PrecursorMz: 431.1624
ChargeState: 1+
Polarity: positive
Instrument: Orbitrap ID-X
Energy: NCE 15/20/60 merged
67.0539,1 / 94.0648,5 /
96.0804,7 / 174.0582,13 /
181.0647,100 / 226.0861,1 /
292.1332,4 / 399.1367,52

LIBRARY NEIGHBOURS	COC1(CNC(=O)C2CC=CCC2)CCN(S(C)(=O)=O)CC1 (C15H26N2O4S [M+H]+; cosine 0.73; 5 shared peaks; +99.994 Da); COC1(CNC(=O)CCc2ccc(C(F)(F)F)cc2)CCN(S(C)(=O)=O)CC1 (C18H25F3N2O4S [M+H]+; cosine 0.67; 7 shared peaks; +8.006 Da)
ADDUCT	[M+H]+
CANDIDATE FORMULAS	C22H26N2O5S (-2.6 ppm), C19H28Cl2N4O3 (+3.0 ppm), C22H23F5O3 (-3.7 ppm), C19H27ClF4O4 (+4.0 ppm), C17H24ClFN6O4 (+4.6 ppm); 104 CHNOPSFCl formulas within 5 ppm
FORMULA	C22H26N2O5S
SMILES	COC1(CNC(=O)C2c3ccccc3Oc3ccccc32)CCN(S(C)(=O)=O)CC1
